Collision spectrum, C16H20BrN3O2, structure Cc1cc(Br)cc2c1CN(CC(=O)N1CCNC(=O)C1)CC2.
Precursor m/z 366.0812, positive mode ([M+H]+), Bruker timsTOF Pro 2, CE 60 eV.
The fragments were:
STRONG: 117.070; 130.078; 132.094; 144.081; 158.097; 159.103; 238.023. MEDIUM: 115.055; 129.070; 196.996.
Collision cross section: 184.4
